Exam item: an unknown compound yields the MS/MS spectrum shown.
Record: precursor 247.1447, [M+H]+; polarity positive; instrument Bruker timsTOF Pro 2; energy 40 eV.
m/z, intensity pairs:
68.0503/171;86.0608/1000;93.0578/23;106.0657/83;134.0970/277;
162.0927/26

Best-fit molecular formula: C14H18N2O2. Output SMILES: CC1CN(C(=O)C2CC(O)CN2)c2ccccc21.
